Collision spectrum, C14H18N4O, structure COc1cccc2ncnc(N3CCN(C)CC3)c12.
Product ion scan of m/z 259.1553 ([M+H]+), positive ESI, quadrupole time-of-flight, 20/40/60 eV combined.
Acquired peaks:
big peaks (above 30% of base peak) | 259.157 [C14H19N4O+]
mid-size peaks (5-30%) | 118.054 [C7H6N2+] 146.049 [C8H6N2O+] 158.072 [C9H8N3+] 161.071 [C9H9N2O+] 172.052 [C9H6N3O+] 174.069 [C9H8N3O+] 186.067 [C10H8N3O+] 187.075 [C10H9N3O+] 202.098 [C11H12N3O+]
